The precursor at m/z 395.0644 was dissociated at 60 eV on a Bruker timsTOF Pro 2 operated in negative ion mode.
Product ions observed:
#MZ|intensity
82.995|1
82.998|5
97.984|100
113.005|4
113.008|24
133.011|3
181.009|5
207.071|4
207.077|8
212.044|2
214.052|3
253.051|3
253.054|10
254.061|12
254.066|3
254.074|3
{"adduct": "[M-H]-", "neutral_mass": "396.0715", "precursor_ion": "C19H15N4O2S2-", "formula": "C19H16N4O2S2", "rdbe": "14", "groups": "amide, methoxy, benzene ring, thiophene, imidazole, thiazole", "smiles": "COc1ccsc1C(=O)Nc1nc(-c2ccccc2)c(-c2nccn2C)s1", "name": "3-methoxy-N-[5-(1-methyl-1H-imidazol-2-yl)-4-phenyl-1,3-thiazol-2-yl]thiophene-2-carboxamide"}
